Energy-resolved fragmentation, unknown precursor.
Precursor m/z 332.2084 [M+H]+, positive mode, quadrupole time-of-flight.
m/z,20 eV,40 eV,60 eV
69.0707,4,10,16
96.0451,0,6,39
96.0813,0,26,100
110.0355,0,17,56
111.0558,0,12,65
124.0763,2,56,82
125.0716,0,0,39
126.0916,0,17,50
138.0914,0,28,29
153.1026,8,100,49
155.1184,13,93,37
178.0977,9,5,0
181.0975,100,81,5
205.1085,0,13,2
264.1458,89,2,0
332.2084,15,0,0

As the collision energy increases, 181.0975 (C9H13N2O2+) gives way to 96.0813 (C6H10N+) as the dominant ion.
1. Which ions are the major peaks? 264.1458 C12H18N5O2+, 205.1085 C10H13N4O+, 181.0975 C9H13N2O2+, 155.1184 C8H15N2O+, 153.1026 C8H13N2O+, 138.0914 C8H12NO+, 126.0916 C7H12NO+, 125.0716 C6H9N2O+
2. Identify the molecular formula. C17H25N5O2
3. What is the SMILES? CC(C1CC1)n1cc(NC(=O)N2CCCC3C(=O)N(C)CC32)cn1
